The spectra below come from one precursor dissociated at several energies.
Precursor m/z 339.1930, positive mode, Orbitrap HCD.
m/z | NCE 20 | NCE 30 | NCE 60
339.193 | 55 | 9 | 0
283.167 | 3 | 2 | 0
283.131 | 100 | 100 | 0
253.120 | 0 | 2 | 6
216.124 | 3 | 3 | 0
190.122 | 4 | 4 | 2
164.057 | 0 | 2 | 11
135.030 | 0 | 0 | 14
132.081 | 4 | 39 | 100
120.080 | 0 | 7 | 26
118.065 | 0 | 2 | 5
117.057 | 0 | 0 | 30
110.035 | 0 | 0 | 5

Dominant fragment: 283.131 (C14H15N6O+) at low energy, 132.081 (C9H10N+) at high energy.
1. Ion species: [M+H]+
2. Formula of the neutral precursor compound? C18H22N6O
3. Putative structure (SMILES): CC(C)(C)n1ncc2c(=O)[nH]c(N3CCC(c4ccccn4)C3)nc21
